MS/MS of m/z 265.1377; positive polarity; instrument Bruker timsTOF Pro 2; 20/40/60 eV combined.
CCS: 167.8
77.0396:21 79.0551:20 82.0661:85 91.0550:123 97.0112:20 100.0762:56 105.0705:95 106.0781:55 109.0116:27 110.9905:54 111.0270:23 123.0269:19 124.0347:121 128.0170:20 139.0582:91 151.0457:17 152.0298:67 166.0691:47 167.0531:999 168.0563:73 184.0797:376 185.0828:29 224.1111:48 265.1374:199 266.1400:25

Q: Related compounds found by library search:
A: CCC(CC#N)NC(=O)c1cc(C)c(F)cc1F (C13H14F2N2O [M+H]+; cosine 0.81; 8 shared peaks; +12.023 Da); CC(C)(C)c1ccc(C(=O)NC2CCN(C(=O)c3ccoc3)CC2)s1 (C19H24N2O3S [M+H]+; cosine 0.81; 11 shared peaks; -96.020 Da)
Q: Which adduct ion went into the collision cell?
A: [M+H]+
Q: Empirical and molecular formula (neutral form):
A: C14H20N2OS
Q: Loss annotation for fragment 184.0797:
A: C5H7N
Q: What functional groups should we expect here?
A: amide; nitrile; thiophene
Q: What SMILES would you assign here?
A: CCC(CC#N)NC(=O)c1ccc(C(C)(C)C)s1
Q: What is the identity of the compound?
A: 5-tert-butyl-N-(1-cyanobutan-2-yl)thiophene-2-carboxamide
